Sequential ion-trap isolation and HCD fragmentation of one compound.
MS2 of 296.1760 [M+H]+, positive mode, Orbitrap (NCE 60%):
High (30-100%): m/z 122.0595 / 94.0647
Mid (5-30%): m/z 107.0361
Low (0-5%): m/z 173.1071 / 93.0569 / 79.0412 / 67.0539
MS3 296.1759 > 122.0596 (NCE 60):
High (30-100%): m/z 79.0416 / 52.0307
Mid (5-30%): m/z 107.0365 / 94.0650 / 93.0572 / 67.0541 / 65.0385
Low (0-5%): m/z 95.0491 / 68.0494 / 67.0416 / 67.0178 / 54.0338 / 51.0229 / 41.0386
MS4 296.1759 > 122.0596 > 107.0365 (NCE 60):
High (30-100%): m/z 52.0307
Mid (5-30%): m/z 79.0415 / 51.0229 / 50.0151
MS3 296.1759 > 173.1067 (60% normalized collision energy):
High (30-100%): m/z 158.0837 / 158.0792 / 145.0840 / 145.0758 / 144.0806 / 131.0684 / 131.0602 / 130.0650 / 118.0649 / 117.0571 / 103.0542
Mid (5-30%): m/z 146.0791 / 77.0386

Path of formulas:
C18H22N3O+ -(C11H14N2)-> C7H8NO+ -(CH3)-> C6H5NO+
C18H22N3O+ -(C7H9NO)-> C11H13N2+
- From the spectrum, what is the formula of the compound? C18H21N3O
- Molecular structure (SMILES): O=C(c1cc[nH]c1CC)N1CCN(C2CC2)c2ccccc21
